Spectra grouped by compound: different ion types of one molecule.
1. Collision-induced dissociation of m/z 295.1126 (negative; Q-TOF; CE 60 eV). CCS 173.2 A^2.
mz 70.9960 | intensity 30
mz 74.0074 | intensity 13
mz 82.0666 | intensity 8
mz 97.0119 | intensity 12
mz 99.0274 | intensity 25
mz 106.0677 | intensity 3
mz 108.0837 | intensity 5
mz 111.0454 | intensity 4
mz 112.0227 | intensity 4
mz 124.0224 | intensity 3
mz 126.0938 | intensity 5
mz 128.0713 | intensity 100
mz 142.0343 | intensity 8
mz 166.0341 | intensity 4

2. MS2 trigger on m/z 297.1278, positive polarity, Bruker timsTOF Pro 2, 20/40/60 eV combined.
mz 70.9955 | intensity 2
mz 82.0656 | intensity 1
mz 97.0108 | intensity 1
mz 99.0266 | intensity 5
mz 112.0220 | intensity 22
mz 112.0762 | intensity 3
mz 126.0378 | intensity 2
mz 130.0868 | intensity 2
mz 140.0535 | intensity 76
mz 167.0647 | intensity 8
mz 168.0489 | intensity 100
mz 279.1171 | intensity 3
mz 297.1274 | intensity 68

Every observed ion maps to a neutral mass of 296.1199 from 295.1126 as [M-H]-; 296.1205 from 297.1278 as [M+H]+.
FORMULA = C14H20N2O3S
FRAGMENTS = from the [M+H]+ precursor, 168.0489 C8H10NOS+; 167.0647 C8H11N2S+; 140.0535 C7H10NS+; 112.0220 C5H6NS+
SMILES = Cc1nc(CCCC(=O)NC2CCC(C(=O)O)C2)cs1
